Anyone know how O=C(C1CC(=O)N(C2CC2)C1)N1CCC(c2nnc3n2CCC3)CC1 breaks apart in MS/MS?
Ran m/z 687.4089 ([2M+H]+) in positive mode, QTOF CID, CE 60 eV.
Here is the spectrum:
<peaks>
(247.158) 18,
(275.151) 100,
(287.150) 29,
(344.210) 55
</peaks>
